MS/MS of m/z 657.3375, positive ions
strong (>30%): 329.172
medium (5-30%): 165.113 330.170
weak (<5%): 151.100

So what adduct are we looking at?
[2M+H]+
Determine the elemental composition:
C16H20N6O2
Which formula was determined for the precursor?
C32H41N12O4+
Label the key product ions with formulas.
329.172 C16H21N6O2+
What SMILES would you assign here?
c1(NC(=O)CN2CCn3c(CC)nnc3C2)oc(C)c(C)c1C#N
Which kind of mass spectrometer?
Bruker timsTOF Pro 2
Which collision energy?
20/40/60 eV combined
Collision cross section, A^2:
250.6
